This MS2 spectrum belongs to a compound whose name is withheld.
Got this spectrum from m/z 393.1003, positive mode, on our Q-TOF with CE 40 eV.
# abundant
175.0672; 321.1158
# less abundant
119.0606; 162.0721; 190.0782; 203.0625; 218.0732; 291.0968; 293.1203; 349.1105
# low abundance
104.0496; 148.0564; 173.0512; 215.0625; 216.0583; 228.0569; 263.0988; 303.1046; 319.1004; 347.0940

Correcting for [M+H]+, the parent compound comes out at 393.1003 - 1.0073 = 392.0930 Da.
Searched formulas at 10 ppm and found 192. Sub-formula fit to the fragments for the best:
C17H14F2N4O5 -0.5 ppm, 100%
C14H17N8O2PS -0.7 ppm, 100%
C12H20N6O5S2 -1.6 ppm, 100%
C18H18FN2O5P -1.8 ppm, 100%
C20H13FN4O4 +2.4 ppm, 100%
The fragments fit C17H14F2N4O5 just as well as C20H13FN4O4, but the true formula is C20H13FN4O4 (+2.4 ppm, RDBE 16).
Product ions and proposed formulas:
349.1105 C19H14FN4O2+, loss of carbon dioxide (CO2)
347.0940 C19H12FN4O2+, loss of formic acid (or H2O + CO) (CH2O2)
321.1158 C18H14FN4O+, loss of C2O3
303.1046 C18H12FN4+, loss of C2H2O4
293.1203 C17H14FN4+, loss of C3O4
162.0721 C10H9FN+, loss of C10H5N3O4
148.0564 C9H7FN+, loss of C11H7N3O4
Fragment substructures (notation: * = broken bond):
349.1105 *C12CCC(=O)N1c1ccc(F)cc1-c1nc(=O)c(-c3ccccc3)nn12
347.0940 *C12CCC(=O)N1c1ccc(F)cc1-c1nc(=O)c(-c3ccccc3)nn12
The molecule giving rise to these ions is O=C1CCC2(C(=O)O)N1c1ccc(F)cc1-c1nc(=O)c(-c3ccccc3)nn12 (C20H13FN4O4).
